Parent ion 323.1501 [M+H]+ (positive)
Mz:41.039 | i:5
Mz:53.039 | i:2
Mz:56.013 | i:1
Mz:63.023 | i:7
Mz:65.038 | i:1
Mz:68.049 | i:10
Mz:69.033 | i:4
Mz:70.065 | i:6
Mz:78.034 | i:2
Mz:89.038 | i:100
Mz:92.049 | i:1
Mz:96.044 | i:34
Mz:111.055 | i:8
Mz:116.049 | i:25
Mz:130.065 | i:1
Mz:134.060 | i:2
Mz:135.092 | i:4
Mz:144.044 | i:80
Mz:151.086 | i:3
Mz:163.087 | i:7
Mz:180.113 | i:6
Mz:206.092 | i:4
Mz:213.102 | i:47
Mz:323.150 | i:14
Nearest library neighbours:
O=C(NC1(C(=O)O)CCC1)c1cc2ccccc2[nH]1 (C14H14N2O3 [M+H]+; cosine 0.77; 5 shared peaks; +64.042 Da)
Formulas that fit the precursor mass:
C10H19F5N4O2 (0.0 ppm), C18H18N4O2 (-0.5 ppm), C13H19ClN8 (+2.2 ppm); 21 CHNOPSFCl formulas within 5 ppm
Neutral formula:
C18H18N4O2
Main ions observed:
213.102 C13H13N2O+, 144.044 C9H6NO+, 116.049 C8H6N+, 96.044 C5H6NO+, 68.049 C4H6N+
Characteristic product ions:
70.065 = pyrrolinium (proline/pyrrolidine immonium)
Groups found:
amide, benzene ring, indole, pyrrolidine
Deduced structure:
Cc1ccc(OC2CCN(C(=O)c3cc4ccccc4[nH]3)C2)nn1
Instrument:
Orbitrap ID-X, MSn scans merged into one pseudo-MS2
Which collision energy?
stepped or merged NCE 15/20/30/40/60
